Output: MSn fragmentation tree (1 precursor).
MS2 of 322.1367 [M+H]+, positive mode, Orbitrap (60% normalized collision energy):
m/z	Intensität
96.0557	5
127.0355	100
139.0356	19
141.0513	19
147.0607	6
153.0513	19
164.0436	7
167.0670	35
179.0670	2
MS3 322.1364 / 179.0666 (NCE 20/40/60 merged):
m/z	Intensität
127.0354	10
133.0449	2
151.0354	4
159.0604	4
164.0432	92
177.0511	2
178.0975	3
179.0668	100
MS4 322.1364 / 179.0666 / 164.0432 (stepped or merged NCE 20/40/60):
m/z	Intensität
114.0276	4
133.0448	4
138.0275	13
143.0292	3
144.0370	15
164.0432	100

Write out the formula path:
C16H18F2N3O2+, minus C5H9N3O2 gives C11H9F2+, minus CH3 gives C10H6F2+
{"formula": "C16H17F2N3O2", "smiles": "Cn1cc(NC(=O)C2(c3ccc(F)cc3F)CCOCC2)cn1"}
